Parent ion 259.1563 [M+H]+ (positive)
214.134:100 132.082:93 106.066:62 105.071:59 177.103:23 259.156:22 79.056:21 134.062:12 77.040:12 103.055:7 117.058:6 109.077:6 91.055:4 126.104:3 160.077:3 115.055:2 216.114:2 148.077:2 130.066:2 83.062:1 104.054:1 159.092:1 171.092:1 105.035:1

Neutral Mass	258.1481
Formula	C14H18N4O
Fragments	214.134 C13H16N3+, 177.103 C10H13N2O+, 132.082 C9H10N+, 106.066 C7H8N+, 105.071 C8H9+
Groups	amide; secondary amine; benzene ring; pyrazole
Smiles	Cc1cnn(CCNC(C(N)=O)c2ccccc2)c1
Name	2-{[2-(4-methyl-1H-pyrazol-1-yl)ethyl]amino}-2-phenylacetamide
Instrument	Bruker timsTOF Pro 2
Collision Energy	20/40/60 eV combined
Ccs	159.6
